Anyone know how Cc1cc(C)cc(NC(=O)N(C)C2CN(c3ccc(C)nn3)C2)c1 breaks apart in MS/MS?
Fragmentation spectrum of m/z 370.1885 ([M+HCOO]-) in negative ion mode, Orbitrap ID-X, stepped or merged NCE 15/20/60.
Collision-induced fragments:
m/z 44.9976 = 18, 108.0560 = 9, 120.0812 = 78, 134.0350 = 3, 177.1027 = 16, 324.1377 = 2, 324.1829 = 100.
